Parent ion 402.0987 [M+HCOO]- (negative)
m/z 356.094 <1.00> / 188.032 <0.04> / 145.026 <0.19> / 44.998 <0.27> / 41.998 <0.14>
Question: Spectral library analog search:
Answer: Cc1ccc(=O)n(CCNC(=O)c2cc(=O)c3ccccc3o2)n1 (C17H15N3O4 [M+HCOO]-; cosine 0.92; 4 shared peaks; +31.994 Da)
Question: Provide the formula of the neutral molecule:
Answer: C17H18F3NO2S
Question: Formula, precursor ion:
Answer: C18H19F3NO4S-
Question: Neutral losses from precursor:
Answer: CH2O2 (formic acid from the adduct) to 356.094
Question: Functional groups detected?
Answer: amide, alcohol, benzene ring, thiophene, trifluoromethyl
Question: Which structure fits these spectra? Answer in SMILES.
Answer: O=C(NCCC(CCO)c1ccsc1)c1cccc(C(F)(F)F)c1
Question: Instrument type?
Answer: Orbitrap ID-X
Question: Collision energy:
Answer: merged NCE 15/20/60
